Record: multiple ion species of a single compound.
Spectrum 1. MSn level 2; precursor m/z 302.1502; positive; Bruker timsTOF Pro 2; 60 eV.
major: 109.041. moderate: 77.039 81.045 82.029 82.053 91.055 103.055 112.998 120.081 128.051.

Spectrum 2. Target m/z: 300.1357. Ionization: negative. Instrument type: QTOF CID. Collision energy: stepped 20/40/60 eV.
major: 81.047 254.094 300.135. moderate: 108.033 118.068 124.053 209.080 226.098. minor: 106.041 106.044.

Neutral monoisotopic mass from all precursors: 301.1429 from 302.1502 as [M+H]+; 301.1430 from 300.1357 as [M-H]-.
FORMULA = C16H19N3O3
FRAGMENTS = from the [M-H]- precursor, 254.094 C14H12N3O2-, 209.080 C9H11N3O3-, 118.068 C8H8N-, 108.033 C5H4N2O-, 81.047 C4H5N2-
SMILES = CCOC(=O)C(Cc1ccccc1)NC(=O)c1cn[nH]c1C
